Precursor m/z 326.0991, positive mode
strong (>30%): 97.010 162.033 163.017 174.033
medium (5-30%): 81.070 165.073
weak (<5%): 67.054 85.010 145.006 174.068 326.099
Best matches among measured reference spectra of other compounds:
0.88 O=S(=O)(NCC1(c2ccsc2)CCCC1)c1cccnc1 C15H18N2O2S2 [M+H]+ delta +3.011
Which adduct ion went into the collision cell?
[M+H]+
Formulas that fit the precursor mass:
C14H19N3O2S2 (-0.1 ppm), C14H11N7O3 (-1.6 ppm), C11H17F2N3O4S (+3.2 ppm); 32 CHNOPSFCl formulas within 5 ppm
Predicted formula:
C14H19N3O2S2
Translate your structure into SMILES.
Cn1cnc(S(=O)(=O)NCC2(c3cccs3)CCCC2)c1
Instrument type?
Orbitrap ID-X
Energy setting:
30% (normalized)
